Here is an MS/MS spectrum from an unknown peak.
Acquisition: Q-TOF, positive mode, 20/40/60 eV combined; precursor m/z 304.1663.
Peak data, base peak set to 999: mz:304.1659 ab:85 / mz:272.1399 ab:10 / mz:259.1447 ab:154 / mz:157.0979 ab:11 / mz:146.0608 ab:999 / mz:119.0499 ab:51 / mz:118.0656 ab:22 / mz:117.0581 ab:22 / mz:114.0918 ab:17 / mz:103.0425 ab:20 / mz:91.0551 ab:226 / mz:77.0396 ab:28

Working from [M+H]+: M = 304.1663 - 1.0073 = 303.1590 Da.
A 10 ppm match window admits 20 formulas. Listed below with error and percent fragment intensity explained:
C9H21N9OS +0.2 ppm, 36%
C16H21N3O3 +2.4 ppm, 100%
C10H22N7O2P +5.8 ppm, 36%
Looks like C16H21N3O3 is the answer: fragments fit, +2.4 ppm, RDBE 8.
Key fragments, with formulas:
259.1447 C15H19N2O2+, loss of formamide (or NH3 + CO) (CH3NO)
146.0608 C9H8NO+, loss of C7H14N2O2
119.0499 C8H7O+, loss of C8H15N3O2
91.0551 C7H7+, loss of C9H15N3O3; benzyl/tropylium
Matched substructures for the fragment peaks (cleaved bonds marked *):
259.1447 *C1(COC)CCCN1Cc1ccc(OC)c(C#N)c1
146.0608 *Cc1ccc(OC)c(C#N)c1
119.0499 *Cc1ccc(OC)c(*)c1
Identified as COCC1(C(N)=O)CCCN1Cc1ccc(OC)c(C#N)c1 (molecular formula C16H21N3O3).
